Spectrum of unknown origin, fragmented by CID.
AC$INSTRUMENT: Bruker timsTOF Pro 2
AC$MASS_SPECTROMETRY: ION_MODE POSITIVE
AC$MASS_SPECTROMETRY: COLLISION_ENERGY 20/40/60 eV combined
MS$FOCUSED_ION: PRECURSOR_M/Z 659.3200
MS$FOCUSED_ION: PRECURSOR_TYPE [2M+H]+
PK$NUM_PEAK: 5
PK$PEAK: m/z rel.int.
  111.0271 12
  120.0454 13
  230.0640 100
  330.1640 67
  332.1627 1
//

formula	C18H23N3OS
smiles	Cc1ccc(CNc2ccc(C(=O)N3CCN(C)CC3)cc2)s1
